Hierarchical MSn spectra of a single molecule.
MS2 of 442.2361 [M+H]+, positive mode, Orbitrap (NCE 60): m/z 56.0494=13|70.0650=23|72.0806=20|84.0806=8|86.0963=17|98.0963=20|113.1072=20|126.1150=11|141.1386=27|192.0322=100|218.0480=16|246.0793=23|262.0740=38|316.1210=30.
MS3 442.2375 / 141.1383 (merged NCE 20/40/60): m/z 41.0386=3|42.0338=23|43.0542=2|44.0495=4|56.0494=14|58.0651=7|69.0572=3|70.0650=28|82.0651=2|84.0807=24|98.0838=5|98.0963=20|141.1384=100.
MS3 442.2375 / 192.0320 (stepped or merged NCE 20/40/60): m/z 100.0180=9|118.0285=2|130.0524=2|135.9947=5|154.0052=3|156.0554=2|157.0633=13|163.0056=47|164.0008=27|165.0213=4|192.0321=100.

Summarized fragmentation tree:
C24H33ClN5O+, minus C16H16ClN3O gives C8H17N2+
C24H33ClN5O+, minus C15H26N2O gives C9H7ClN3+
1. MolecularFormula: C24H32ClN5O
2. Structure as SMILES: CC(C)N1CCN(CC#CCOC2CCN(c3ncnc4ccc(Cl)cc34)CC2)CC1
